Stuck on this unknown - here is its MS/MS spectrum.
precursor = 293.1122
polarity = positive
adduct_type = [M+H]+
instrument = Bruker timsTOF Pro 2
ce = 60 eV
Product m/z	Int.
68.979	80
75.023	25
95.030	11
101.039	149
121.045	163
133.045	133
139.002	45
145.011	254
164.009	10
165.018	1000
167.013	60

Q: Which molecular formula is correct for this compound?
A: C15H17FN2OS
Q: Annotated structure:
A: CC(NC(=O)NCc1cc2cc(F)ccc2s1)C1CC1
